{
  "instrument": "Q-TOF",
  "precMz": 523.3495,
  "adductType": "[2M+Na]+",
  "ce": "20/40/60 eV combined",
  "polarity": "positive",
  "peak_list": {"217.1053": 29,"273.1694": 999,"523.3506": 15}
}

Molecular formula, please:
C13H22N4O
Label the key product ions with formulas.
273.1694 C13H22N4NaO+
Annotation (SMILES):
c1c(C(=O)N2CCC(N)C2)nn(C(C)(C)C)c1C
Assigned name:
1-(1-tert-butyl-5-methyl-1H-pyrazole-3-carbonyl)pyrrolidin-3-amine
